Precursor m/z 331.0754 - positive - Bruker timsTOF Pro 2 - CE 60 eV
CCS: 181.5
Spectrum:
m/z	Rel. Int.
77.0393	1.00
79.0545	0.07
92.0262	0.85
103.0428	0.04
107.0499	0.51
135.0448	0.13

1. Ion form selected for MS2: [M+H]+
2. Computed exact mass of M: 330.0674
3. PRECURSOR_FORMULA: C16H15N2O4S+
4. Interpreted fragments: 107.0499 C7H7O+, 92.0262 C6H4O+, 79.0545 C6H7+, 77.0393 C6H5+
5. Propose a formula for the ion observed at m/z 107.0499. C7H7O+
6. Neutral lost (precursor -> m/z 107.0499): C9H8N2O3S
7. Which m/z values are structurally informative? 77.0393 = phenyl
8. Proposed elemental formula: C16H14N2O4S
9. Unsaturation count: 11
10. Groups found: sulfone; methoxy; benzene ring
11. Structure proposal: n1oc(-c2cccc(OC)c2)nc1-c1ccc(S(C)(=O)=O)cc1
